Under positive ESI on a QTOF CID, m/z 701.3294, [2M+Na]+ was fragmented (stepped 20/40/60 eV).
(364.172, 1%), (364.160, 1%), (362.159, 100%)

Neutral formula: C18H21N5O2. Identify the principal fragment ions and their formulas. 362.159 C18H21N5NaO2+.
